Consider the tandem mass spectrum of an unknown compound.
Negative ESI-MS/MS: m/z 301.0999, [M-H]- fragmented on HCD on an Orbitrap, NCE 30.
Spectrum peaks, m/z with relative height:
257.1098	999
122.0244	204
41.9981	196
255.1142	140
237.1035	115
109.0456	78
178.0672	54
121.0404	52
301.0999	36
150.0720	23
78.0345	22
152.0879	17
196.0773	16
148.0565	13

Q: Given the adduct [M-H]-, what is the neutral mass? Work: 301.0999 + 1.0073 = 302.1072 Da.
24 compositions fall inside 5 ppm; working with C16H15FN2O3 (+1.7 ppm; RDBE 10).
What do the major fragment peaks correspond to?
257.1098 C15H14FN2O-, loss of carbon dioxide (CO2)
237.1035 C15H13N2O-, loss of CHFO2
178.0672 C10H9FNO-, loss of C6H5NO2
122.0244 C6H4NO2-, loss of C10H10FNO
121.0404 C6H5N2O-, loss of C10H9FO2
109.0456 C7H6F-, loss of C9H8N2O3
41.9981 CNO-, loss of C15H14FNO2; cyanate
Substructures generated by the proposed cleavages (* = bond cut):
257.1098 *c1cc(C(=O)NCCCc2cccc(F)c2)ccn1
237.1035 *c1cccc(CCCNC(=O)c2ccnc(*)c2)c1
178.0672 *C(=O)NCCCc1cccc(F)c1
122.0244 *c1ccnc(C(=O)O)c1
The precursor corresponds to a C16H15FN2O3 species with structure O=C(NCCCc1cccc(F)c1)c1ccnc(C(=O)O)c1.
